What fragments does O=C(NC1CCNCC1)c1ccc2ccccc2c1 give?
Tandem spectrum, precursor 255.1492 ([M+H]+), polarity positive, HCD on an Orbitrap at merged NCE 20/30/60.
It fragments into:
mz,intensity,formula
55.054,52,C4H7+
56.049,39,C3H6N+
84.081,239,C5H10N+
127.054,82,C10H7+
145.064,456,
155.049,999,C11H7O+
155.060,232,
255.149,567,C16H19N2O+
